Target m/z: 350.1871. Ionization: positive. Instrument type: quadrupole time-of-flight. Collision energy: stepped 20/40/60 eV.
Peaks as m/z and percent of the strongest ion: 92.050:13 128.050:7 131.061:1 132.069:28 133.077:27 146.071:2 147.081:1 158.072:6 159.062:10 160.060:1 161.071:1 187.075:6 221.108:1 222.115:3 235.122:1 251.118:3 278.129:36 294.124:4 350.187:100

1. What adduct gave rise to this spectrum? [M+H]+
2. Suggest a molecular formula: C21H23N3O2
3. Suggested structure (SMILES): Cc1ccc2ncc(C(=O)N3CC(c4ccccc4)OCC3(C)C)n2c1
4. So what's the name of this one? 5,5-dimethyl-4-{6-methylimidazo[1,2-a]pyridine-3-carbonyl}-2-phenylmorpholine
